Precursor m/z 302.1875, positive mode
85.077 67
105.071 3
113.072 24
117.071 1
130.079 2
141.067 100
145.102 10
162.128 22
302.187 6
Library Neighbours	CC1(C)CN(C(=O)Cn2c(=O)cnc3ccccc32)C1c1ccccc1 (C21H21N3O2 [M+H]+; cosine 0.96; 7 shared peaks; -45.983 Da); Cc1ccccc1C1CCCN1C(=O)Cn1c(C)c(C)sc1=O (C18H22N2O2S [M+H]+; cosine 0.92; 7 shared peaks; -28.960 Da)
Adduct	[M+H]+
Candidate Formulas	C9H25ClFN7O (+3.0 ppm), C17H23N3O2 (+4.0 ppm), C14H27ClF3N (+6.0 ppm); 17 CHNOPSFCl formulas within 10 ppm
Formula	C17H23N3O2
Smiles	Cc1ccccc1C1CCCN1C(=O)CN1CCNCC1=O
Name	1-{2-[2-(2-methylphenyl)pyrrolidin-1-yl]-2-oxoethyl}piperazin-2-one
Instrument	Bruker timsTOF Pro 2
Collision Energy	20/40/60 eV combined
